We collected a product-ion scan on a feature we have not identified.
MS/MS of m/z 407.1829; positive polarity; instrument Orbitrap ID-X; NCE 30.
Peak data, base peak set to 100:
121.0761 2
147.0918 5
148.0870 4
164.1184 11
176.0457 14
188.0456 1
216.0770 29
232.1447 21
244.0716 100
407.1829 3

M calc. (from [M+H]+): 407.1829 - 1.0073 = 406.1756 Da
Q: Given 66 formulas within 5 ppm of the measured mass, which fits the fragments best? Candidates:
C21H22N6O3 +0.7 ppm, 100%
C16H25F3N6OS -1.6 ppm, 100%
C18H23FN6O4 -2.1 ppm, 100%
C18H26ClF3N4O +2.2 ppm, 100%
Tie-break: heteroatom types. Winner C21H22N6O3 (+0.7 ppm, RDBE 14); runner-up C18H23FN6O4 needs more element kinds.
Proposed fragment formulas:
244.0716 C12H10N3O3+, loss of C9H13N3
232.1447 C13H18N3O+, loss of C8H5N3O2
216.0770 C11H10N3O2+, loss of C10H13N3O
176.0457 C8H6N3O2+, loss of C13H17N3O
164.1184 C9H14N3+, loss of C12H9N3O3
Pieces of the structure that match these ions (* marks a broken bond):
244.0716 *C(=O)CCCn1ncn2c(cc3occc32)c1=O
232.1447 *CCCC(=O)N1CCN(c2ccccn2)CC1
216.0770 *CCCn1ncn2c(cc3occc32)c1=O
176.0457 *n1ncn2c(cc3occc32)c1=O
So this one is 7-{4-OXO-4-[4-(2-PYRIDYL)PIPERAZINO]BUTYL}FURO[2',3':4,5]PYRROLO[1,2-D][1,2,4]TRIAZIN-8(7H)-ONE, C21H22N6O3, with SMILES O=C(CCCn1ncn2c(cc3occc32)c1=O)N1CCN(c2ccccn2)CC1.
Likely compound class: Organoheterocyclic compounds > Diazinanes > Piperazines
